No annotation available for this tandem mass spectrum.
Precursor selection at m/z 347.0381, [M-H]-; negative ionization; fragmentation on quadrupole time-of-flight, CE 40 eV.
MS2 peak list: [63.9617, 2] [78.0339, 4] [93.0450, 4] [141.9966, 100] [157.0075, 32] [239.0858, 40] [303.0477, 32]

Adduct [M-H]- -> M = 347.0381 + 1.0073 = 348.0454 Da
Of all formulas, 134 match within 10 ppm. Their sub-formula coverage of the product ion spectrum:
C10H10F2N6O4S +0.4 ppm, 100%
C11H14FN4O4PS -1.0 ppm, 100%
C12H16N2O6S2 +1.1 ppm, 100%
C12H14ClFN4O3S -1.6 ppm, 100%
C9H17FN2O7S2 -2.1 ppm, 100%
No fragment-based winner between C12H16N2O6S2 and C10H10F2N6O4S; C12H16N2O6S2 is assigned (+1.1 ppm, RDBE 6).
Interpreting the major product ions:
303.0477 C11H15N2O4S2-, loss of carbon dioxide (CO2)
239.0858 C11H15N2O2S-, loss of CO4S
157.0075 C5H5N2O2S-, loss of C7H10O4S
141.9966 C5H4NO2S-, loss of C7H11NO4S
78.0339 C5H4N-, loss of C7H11NO6S2
Substructures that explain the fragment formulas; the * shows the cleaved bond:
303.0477 *c1ccc(S(=O)(=O)NCC2CCS(=O)(=O)CC2)cn1
157.0075 *NS(=O)(=O)c1ccc(*)nc1
141.9966 *c1ccc(S(*)(=O)=O)cn1
78.0339 *c1ccc(*)nc1
Assigned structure O=C(O)c1ccc(S(=O)(=O)NCC2CCS(=O)(=O)CC2)cn1; molecular formula C12H16N2O6S2.
